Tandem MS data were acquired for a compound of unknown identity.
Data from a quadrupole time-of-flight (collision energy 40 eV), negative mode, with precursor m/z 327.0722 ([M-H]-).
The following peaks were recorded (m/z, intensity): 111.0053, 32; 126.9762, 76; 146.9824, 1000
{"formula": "C15H15ClF2N2O2", "smiles": "Cc1noc(C)c1C(C)(C)NC(=O)c1ccc(Cl)c(F)c1F"}
